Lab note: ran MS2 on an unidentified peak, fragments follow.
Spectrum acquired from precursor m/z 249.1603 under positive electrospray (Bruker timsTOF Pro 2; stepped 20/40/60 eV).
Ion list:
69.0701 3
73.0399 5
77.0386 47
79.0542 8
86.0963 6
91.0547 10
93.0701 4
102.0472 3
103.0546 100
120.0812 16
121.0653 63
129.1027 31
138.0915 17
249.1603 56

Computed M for [M+H]+: 249.1603 - 1.0073 = 248.1530
We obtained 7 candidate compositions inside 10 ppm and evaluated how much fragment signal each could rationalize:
C14H20N2O2 +2.2 ppm, 100%
C9H21ClN6 +5.6 ppm, 23%
C7H17FN8O +8.4 ppm, 81%
Top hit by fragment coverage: C14H20N2O2 [+2.2 ppm, RDBE 6]
Consistent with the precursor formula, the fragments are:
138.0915 C8H12NO+, loss of C6H9NO
129.1027 C6H13N2O+, loss of C8H8O
121.0653 C8H9O+, loss of C6H12N2O
120.0812 C8H10N+, loss of C6H11NO2
103.0546 C8H7+, loss of C6H14N2O2
91.0547 C7H7+, loss of C7H14N2O2; benzyl/tropylium
77.0386 C6H5+, loss of C8H16N2O2; phenyl
Portions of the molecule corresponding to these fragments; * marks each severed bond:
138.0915 *NC(CO)c1ccccc1
129.1027 *NC(=O)NCCC1CC1
121.0653 *C(CO)c1ccccc1
120.0812 *CC(N*)c1ccccc1
Which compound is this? 3-(2-cyclopropylethyl)-1-(2-hydroxy-1-phenylethyl)urea, C14H20N2O2, SMILES O=C(NCCC1CC1)NC(CO)c1ccccc1.
